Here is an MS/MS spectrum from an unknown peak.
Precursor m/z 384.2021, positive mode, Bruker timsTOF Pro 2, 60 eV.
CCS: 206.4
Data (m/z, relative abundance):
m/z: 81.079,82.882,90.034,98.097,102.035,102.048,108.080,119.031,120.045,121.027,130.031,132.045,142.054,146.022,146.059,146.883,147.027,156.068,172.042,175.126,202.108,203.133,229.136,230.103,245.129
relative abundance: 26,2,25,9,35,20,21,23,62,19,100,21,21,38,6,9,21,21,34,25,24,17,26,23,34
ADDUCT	[M+NH4]+
NEUTRAL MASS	366.1667
PRECURSOR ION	C18H25F3N5O+
FRAGMENTS	146.022 C6H3F3N+, 130.031 C8H4NO+, 120.045 C7H6NO+
FORMULA	C18H21F3N4O
RDBE	9
GROUPS	amide; aniline nitrogen; benzene ring; piperidine; imidazole; trifluoromethyl
SMILES	FC(F)(F)c1cnc(C2CCCN(C(=O)c3ccc(N(C)C)cc3)C2)[nH]1
